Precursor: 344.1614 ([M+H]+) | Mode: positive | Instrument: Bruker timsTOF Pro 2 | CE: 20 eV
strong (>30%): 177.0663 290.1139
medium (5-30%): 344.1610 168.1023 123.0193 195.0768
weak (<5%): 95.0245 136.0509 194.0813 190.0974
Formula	C18H21N3O4
Rdbe	10
Smiles	N(C)(C(=O)c1cnc(OCC2CC2)cn1)c1cc(OC)cc(OC)c1
